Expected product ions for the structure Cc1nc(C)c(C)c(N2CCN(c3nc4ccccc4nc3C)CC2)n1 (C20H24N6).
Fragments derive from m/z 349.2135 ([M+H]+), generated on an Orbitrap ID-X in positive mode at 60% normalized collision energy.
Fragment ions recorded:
82.065:12 106.065:4[C7H8N+] 121.076:4[C7H9N2+] 123.091:12[C7H11N2+] 137.107:18 143.060:10[C9H7N2+] 148.087:5[C8H10N3+] 159.091:5[C10H11N2+] 164.118:100[C9H14N3+] 184.087:4[C11H10N3+] 186.102:18[C11H12N3+] 212.118:57[C13H14N3+]
